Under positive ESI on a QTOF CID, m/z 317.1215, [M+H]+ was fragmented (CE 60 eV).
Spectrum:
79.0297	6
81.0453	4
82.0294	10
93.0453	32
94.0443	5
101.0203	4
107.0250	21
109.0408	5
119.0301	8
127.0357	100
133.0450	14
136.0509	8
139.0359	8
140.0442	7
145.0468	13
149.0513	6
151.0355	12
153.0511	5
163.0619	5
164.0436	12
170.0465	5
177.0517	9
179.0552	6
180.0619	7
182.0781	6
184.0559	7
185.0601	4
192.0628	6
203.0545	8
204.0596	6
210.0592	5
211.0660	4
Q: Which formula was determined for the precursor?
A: C16H15F2N4O+
Q: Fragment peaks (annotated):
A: 180.0619 C10H8F2N+, 164.0436 C10H6F2+, 151.0355 C9H5F2+, 140.0442 C8H6F2+, 139.0359 C8H5F2+, 136.0509 C6H6N3O+, 133.0450 C9H6F+, 127.0357 C7H5F2+
Q: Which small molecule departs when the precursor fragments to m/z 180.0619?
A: C6H7N3O
Q: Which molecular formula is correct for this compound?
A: C16H14F2N4O
Q: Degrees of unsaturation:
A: 11
Q: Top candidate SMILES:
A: Cc1noc2ncnc(N3CCC(c4c(F)cccc4F)C3)c12
Q: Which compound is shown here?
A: 3-(2,6-difluorophenyl)-1-{3-methyl-[1,2]oxazolo[5,4-d]pyrimidin-4-yl}pyrrolidine
